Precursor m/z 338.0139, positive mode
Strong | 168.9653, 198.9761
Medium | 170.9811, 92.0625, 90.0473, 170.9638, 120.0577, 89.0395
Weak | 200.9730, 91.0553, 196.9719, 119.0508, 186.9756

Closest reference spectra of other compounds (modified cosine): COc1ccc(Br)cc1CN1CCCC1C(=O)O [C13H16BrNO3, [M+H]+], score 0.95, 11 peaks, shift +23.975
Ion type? [M+H]+
Empirical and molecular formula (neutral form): C13H12BrN3O3
Which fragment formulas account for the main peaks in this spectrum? 198.9761 C8H8BrO+; 170.9811 C7H8Br+; 168.9653 C7H6Br+
Can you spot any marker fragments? 91.0553 = benzyl/tropylium
Hydrogen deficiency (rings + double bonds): 9
Putative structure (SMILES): COc1ccc(Br)cc1Cn1nc(C(N)=O)ccc1=O
What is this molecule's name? 1-[(5-bromo-2-methoxyphenyl)methyl]-6-oxo-1,6-dihydropyridazine-3-carboxamide
Instrument: Bruker timsTOF Pro 2
Energy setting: 40 eV
Collision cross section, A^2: 165.1
